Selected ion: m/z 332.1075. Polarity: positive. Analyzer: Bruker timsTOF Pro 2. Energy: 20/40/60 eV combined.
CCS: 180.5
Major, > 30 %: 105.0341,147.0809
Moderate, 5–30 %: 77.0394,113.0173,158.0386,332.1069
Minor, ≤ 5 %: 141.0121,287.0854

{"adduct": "[M+H]+", "neutral_mass": "331.0991", "precursor_ion": "C16H18N3O3S+", "fragments": "158.0386 C5H8N3OS+; 147.0809 C10H11O+; 105.0341 C7H5O+", "formula": "C16H17N3O3S", "smiles": "NC(=O)Cc1csc(NC(=O)C2(c3ccccc3)CCCO2)n1"}
